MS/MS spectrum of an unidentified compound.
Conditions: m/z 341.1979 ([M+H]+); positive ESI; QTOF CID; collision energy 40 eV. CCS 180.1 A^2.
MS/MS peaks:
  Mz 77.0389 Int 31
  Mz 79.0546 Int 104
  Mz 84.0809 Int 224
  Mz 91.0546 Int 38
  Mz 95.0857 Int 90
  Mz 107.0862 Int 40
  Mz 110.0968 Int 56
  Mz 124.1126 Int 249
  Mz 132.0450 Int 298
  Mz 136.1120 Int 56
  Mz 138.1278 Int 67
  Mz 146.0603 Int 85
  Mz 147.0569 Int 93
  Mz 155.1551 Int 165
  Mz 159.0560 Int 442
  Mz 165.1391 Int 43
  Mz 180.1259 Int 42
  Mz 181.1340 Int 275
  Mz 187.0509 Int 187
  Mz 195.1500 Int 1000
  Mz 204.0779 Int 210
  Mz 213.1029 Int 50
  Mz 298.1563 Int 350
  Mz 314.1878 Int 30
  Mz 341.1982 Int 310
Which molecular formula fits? C19H24N4O2
What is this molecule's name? 1-(2-{1'-methyl-[2,2'-bipyrrolidin]-1-yl}-2-oxoethyl)-1,4-dihydrocinnolin-4-one
Best-matching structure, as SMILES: CN1CCCC1C1CCCN1C(=O)Cn1ncc(=O)c2ccccc21
